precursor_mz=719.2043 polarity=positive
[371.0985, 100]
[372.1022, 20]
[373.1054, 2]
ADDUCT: [2M+Na]+
FORMULA: C18H15F3N2O2
INSTRUMENT: Bruker timsTOF Pro 2
COLLISION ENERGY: stepped 20/40/60 eV
CCS: 254.6
